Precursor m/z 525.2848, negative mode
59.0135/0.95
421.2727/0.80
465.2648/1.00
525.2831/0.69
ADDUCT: [M-H]-
NEUTRAL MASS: 526.2931
FORMULA: C31H42O7
PRECURSOR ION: C31H41O7-
FRAGMENTS: 421.2727 C28H37O3-; 59.0135 C2H3O2-
DIAGNOSTIC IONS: 59.0135 = acetate or sugar cross-ring ion
CLASS: Lipids and lipid-like molecules > Steroids and steroid derivatives > Steroid esters
SMILES: CC(=O)OC1CC2(C)C(CCC3C4(C)C=CC(=O)C(C)C4C(O)C(=O)C32C)C1=C(CCC=C(C)C)C(=O)O
NAME: Helvolinic acid
INSTRUMENT: Orbitrap ID-X
COLLISION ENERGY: NCE 20%
